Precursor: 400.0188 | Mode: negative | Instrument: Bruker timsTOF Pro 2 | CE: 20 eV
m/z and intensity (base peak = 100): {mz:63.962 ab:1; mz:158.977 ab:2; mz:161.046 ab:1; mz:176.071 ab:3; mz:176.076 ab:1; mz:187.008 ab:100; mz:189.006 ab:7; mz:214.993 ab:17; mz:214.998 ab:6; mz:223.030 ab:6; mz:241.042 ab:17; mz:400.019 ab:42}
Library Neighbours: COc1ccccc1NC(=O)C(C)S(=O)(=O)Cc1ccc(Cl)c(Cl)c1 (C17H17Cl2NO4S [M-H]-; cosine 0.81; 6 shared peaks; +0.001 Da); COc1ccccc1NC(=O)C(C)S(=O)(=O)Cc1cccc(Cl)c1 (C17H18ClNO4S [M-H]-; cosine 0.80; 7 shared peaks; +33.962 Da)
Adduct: [M-H]-
Candidate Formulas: C16H9ClFN7OS (-0.3 ppm), C13H12FN5O5S2 (-0.8 ppm), C17H17Cl2NO4S (+1.4 ppm), C8H22Cl2N5O3PS2 (-4.5 ppm); 222 CHNOPSFCl formulas within 10 ppm
Formula: C17H17Cl2NO4S
Precursor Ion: C17H16Cl2NO4S-
Fragments: 214.993 C9H8ClO2S-, 176.071 C10H10NO2-
Groups: amide; sulfone; methoxy; benzene ring; aryl chloride
Smiles: COc1ccccc1NC(=O)C(C)S(=O)(=O)Cc1ccc(Cl)cc1Cl
